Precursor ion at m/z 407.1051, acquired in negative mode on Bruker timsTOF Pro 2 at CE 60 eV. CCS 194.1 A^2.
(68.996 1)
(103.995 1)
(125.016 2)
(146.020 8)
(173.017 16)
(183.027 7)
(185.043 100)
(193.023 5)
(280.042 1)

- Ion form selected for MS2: [M-H]-
- Possible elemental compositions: C20H19F3N2O2S (+1.1 ppm), C23H13FN6O (-2.7 ppm), C20H22F2N2OS2 (-4.4 ppm), C17H23F2O7P (-6.3 ppm); 208 CHNOPSFCl formulas within 10 ppm
- Elemental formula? C20H19F3N2O2S
- Exercise: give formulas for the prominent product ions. 193.023 C6H4F3N2O2-; 185.043 C12H9S-; 183.027 C12H7S-; 173.017 C6H3F2N2O2-
- Inferred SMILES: O=C(NCC(F)(F)F)C1CCCN1C(=O)c1cc2c(s1)-c1ccccc1CC2
